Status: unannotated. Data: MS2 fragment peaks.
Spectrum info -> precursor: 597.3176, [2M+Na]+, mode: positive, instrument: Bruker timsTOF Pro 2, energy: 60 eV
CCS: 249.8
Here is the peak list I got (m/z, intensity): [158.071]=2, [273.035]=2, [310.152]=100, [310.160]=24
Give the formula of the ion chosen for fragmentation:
C32H42N6NaO4+
Deduce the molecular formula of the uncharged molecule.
C16H21N3O2
Structural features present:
amide; benzene ring
What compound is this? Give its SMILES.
O=C(NCCc1nc(C)no1)c1ccc(C(C)(C)C)cc1
